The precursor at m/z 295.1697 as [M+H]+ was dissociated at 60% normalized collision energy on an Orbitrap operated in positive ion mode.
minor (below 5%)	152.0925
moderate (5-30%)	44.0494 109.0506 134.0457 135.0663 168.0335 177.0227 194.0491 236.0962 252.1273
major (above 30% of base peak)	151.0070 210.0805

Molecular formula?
C13H22N6S
Tentative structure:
CCCNc1nc(SCCC)nc2c1cnn2CCN
